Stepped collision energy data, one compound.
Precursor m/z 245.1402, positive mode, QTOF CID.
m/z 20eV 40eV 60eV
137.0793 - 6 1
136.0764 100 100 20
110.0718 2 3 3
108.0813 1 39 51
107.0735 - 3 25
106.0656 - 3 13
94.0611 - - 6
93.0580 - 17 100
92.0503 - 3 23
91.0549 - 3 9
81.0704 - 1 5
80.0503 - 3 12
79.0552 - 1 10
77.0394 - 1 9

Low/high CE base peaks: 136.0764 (C8H10NO+) / 93.0580 (C6H7N+).
1. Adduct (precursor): [M+H]+
2. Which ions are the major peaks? 136.0764 C8H10NO+, 108.0813 C7H10N+, 107.0735 C7H9N+, 106.0656 C7H8N+, 93.0580 C6H7N+, 92.0503 C6H6N+, 80.0503 C5H6N+
3. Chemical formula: C13H16N4O
4. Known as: 4,6-dimethyl-3-{[(4-methylpyrimidin-2-yl)amino]methyl}-1,2-dihydropyridin-2-one
5. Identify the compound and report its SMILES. c1(C)cc(C)c(CNc2nccc(C)n2)c(=O)[nH]1
